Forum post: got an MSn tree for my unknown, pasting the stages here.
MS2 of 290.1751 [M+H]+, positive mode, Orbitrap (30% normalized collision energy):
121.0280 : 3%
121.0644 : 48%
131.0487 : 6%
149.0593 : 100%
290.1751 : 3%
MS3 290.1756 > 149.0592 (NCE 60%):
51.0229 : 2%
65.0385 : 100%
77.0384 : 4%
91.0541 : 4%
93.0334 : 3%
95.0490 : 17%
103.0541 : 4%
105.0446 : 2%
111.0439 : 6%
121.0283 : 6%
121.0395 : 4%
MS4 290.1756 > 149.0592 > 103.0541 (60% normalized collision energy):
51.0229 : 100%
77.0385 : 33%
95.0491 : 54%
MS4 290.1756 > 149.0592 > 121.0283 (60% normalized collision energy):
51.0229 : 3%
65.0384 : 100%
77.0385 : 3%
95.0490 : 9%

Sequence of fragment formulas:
C17H24NO3+ -(C8H15NO)-> C9H9O2+ -(CH2O2)-> C8H7+
C17H24NO3+ -(C8H15NO)-> C9H9O2+ -(C2H4)-> C7H5O2+
1. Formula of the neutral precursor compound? C17H23NO3
2. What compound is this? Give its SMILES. CCOc1ccccc1C(=O)N1CCOC2CCCCC21
